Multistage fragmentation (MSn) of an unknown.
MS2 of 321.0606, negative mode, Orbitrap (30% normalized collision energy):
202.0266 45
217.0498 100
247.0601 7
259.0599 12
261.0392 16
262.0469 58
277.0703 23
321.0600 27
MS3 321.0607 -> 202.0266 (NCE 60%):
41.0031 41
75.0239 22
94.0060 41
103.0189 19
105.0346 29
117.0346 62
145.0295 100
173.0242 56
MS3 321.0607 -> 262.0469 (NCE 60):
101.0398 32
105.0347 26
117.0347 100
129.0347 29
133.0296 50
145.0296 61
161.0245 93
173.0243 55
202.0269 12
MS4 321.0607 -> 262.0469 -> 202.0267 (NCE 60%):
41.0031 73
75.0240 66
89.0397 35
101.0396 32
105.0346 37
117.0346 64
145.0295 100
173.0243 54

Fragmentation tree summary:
C15H13O8- -(C4H7O4)-> C11H6O4-
C15H13O8- -(C2H3O2)-> C13H10O6- -(C2H4O2)-> C11H6O4-
Adduct: [M-H]-
Formula: C15H14O8
Class: 1-benzopyrans
Smiles: COC(=O)c1c(O)c(O)cc2oc3c(c(=O)c12)COC(C)(O)C3
